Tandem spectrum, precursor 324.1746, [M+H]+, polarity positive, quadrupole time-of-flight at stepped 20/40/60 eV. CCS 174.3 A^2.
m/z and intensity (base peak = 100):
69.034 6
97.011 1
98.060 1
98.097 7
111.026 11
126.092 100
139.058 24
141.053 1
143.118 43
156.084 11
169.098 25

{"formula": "C16H25N3O2S", "smiles": "C1CC(=O)N(CC(C)NC(=O)NC(C)Cc2ccc(C)s2)C1"}
